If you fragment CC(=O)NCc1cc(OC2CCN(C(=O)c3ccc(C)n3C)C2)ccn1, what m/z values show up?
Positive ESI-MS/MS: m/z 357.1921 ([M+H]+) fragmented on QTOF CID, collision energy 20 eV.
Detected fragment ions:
strong (>30%): 122.0608 167.0825 191.1189 357.1928
medium (5-30%): 149.0716
weak (<5%): 96.0452 125.0721
